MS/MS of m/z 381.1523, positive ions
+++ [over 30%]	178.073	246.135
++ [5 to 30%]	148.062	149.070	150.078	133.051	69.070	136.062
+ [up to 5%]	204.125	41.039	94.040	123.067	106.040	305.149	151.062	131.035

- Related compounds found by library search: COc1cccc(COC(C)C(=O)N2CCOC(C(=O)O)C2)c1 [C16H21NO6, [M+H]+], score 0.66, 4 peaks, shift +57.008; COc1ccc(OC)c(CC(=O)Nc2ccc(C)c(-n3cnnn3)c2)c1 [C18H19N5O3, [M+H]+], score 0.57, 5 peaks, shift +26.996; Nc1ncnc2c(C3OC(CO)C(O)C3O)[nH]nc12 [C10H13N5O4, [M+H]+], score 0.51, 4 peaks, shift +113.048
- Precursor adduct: [M+H]+
- State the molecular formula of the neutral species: C15H20N6O6
- Diagnostic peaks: 136.062 = protonated adenine
- What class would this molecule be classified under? Nucleosides, nucleotides, and analogues > Purine nucleosides
- Any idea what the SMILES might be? O=[N+]([O-])OCC1OC(n2cnc3c(NC4CCCC4)ncnc32)C(O)C1O
- Putative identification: Trabodenoson
- Instrument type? Orbitrap ID-X, MSn scans merged into one pseudo-MS2
- Energy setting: NCE 15/20/40/60 merged
